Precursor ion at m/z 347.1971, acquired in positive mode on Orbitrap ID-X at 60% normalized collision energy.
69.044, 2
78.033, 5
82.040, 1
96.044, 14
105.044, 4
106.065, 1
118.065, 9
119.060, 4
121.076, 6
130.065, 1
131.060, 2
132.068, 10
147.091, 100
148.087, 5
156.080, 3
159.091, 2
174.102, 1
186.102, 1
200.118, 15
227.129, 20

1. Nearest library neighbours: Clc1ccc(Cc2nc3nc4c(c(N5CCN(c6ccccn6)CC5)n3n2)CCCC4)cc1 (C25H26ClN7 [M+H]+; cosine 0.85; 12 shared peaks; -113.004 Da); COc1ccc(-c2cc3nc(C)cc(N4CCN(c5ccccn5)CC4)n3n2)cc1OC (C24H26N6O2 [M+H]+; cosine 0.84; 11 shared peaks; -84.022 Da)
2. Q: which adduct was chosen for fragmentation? [M+H]+
3. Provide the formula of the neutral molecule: C20H22N6
4. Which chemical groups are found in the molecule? benzene ring, pyridine, piperazine
5. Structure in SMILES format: Cc1cccc(-c2nnc(C)c(N3CCN(c4ccccn4)CC3)n2)c1
6. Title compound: 6-METHYL-3-(3-METHYLPHENYL)-5-[4-(PYRIDIN-2-YL)PIPERAZIN-1-YL]-1,2,4-TRIAZINE
